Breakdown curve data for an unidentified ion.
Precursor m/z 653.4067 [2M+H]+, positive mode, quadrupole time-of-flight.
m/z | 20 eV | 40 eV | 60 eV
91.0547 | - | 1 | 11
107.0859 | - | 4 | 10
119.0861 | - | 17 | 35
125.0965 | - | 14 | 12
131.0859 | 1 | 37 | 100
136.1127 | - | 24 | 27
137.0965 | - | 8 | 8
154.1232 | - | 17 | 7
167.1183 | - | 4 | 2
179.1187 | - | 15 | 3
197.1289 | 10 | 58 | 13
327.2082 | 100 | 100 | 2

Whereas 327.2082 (C20H27N2O2+) is the most intense fragment under gentle conditions, 131.0859 (C10H11+) prevails under harsh ones.
Assigned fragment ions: 327.2082 C20H27N2O2+, 197.1289 C10H17N2O2+, 179.1187 C10H15N2O+, 154.1232 C9H16NO+, 136.1127 C9H14N+, 131.0859 C10H11+, 125.0965 C8H13O+, 119.0861 C9H11+
Which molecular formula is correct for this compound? C20H26N2O2
Suggested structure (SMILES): Cc1cccc2c1CCC2NC(=O)NCC12CC1COC21CCC1
